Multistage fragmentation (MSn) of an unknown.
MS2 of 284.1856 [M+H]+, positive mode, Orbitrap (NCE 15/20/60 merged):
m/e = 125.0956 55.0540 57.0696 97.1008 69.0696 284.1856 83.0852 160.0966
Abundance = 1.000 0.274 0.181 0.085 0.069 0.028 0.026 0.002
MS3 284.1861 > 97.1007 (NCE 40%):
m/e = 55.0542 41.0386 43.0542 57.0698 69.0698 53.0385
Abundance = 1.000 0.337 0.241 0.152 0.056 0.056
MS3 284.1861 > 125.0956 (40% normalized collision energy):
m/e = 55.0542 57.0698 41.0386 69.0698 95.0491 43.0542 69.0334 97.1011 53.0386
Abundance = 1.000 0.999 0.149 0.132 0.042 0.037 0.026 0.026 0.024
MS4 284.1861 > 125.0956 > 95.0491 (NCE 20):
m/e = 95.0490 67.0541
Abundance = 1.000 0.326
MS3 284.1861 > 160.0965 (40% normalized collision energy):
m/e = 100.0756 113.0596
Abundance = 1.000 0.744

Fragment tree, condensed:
C15H26NO4+ -(C8H13NO4)-> C7H13+
C15H26NO4+ -(C7H13NO3)-> C8H13O+ -(C2H6)-> C6H7O+
C15H26NO4+ -(C8H12O)-> C7H14NO3+
Q: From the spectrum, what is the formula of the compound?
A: C15H25NO4
Q: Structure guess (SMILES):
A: COC(=O)C1(NC(=O)C2C(C)(C)C2(C)C)CCOCC1
Q: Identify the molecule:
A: methyl 4-(2,2,3,3-tetramethylcyclopropaneamido)oxane-4-carboxylate
